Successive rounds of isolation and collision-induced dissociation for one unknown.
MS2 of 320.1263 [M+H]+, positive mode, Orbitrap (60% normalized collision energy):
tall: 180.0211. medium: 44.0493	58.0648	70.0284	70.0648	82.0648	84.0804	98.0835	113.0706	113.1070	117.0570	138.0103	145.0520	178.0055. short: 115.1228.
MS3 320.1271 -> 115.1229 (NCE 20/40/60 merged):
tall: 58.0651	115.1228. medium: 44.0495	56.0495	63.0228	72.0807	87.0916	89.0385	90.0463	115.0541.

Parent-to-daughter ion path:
C15H19ClN5O+ -(C9H4ClN3O)-> C6H15N2+
FORMULA	C15H18ClN5O
SMILES	CN1CCCN(C(=O)c2cn(-c3cccc(Cl)c3)nn2)CC1
